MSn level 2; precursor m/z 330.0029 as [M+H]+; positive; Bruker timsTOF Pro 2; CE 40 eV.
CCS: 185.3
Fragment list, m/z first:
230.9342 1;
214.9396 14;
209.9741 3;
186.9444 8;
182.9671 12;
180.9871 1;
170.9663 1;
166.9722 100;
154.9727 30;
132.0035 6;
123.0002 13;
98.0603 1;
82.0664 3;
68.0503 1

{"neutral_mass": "328.9947", "formula": "C13H12ClNO3S2", "groups": "sulfonamide, benzene ring, thiophene, aryl chloride", "smiles": "O=S(=O)(NC1C2COCC21)c1sc2ccccc2c1Cl"}
